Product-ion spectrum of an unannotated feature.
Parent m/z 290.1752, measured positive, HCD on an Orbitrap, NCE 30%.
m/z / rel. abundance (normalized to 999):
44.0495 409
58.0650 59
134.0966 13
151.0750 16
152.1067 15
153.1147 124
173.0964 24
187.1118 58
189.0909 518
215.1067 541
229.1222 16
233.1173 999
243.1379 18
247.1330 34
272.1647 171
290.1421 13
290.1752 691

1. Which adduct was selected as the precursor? [M+H]+
2. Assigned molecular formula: C17H23NO3
3. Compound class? Alkaloids and derivatives > Amaryllidaceae alkaloids
4. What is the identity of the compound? Lycoramine
5. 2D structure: C1C(O)CCC23CCN(C)Cc4ccc(OC)c(c42)OC13
6. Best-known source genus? Lycoris
